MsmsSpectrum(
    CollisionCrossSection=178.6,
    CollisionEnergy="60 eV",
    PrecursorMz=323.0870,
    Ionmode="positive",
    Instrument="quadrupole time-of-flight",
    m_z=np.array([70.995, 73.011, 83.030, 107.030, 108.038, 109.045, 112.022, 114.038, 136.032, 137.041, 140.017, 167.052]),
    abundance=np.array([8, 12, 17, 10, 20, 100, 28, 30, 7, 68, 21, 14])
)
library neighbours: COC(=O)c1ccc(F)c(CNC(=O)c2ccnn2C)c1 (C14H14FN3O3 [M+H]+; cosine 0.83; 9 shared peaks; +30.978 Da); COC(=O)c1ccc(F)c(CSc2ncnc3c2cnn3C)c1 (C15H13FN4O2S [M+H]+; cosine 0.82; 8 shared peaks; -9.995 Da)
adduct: [M+H]+
formula: C15H15FN2O3S
fragments: 137.041 C8H6FO+; 136.032 C8H5FO+; 114.038 C5H8NS+; 112.022 C5H6NS+; 109.045 C7H6F+; 108.038 C7H5F+; 107.030 C7H4F+
smiles: COC(=O)c1ccc(F)c(CNC(=O)c2sc(C)nc2C)c1
